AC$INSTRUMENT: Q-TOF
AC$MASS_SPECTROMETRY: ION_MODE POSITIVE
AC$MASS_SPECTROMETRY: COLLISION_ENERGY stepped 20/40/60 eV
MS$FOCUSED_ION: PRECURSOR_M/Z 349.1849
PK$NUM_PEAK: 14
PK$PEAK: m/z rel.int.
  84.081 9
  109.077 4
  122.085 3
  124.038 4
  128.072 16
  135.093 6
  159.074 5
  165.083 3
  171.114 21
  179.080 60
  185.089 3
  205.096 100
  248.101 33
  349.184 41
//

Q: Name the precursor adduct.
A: [M+H]+
Q: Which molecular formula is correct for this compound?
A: C15H23F3N4O2
Q: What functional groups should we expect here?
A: alcohol; urea; piperidine; pyrazole; trifluoromethyl
Q: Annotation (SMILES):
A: Cc1nn(CC(F)(F)F)c(C)c1C(C)NC(=O)N1CCCC(O)C1
